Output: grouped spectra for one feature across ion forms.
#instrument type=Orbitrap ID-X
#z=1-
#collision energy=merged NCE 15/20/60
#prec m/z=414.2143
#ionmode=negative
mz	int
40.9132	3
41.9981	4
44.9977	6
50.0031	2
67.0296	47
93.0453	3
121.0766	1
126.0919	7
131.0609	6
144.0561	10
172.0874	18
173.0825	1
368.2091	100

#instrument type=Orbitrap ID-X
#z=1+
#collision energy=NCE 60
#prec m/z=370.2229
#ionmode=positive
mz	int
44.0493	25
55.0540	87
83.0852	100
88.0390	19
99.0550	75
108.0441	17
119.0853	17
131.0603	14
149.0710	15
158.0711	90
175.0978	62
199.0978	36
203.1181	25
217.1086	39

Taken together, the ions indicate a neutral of 369.2161 from 414.2143 as [M+HCOO]-; 369.2156 from 370.2229 as [M+H]+.
1. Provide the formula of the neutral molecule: C20H27N5O2
2. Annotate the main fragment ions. from the [M+HCOO]- precursor, 368.2091 C20H26N5O2-; 172.0874 C10H10N3-; 144.0561 C8H6N3-; 126.0919 C7H12NO-; 67.0296 C3H3N2-
3. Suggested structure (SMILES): CC(CC(=O)NCc1cccnc1-n1ccnc1)NC(=O)C1CCCCC1
